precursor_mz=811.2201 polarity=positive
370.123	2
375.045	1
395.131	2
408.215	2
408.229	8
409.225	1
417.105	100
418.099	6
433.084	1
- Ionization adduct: [2M+Na]+
- Monoisotopic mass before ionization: 394.1165
- Give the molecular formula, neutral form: C21H18N2O6
- Which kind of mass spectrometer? Bruker timsTOF Pro 2
- Which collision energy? 40 eV
- Collision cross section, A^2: 273.5
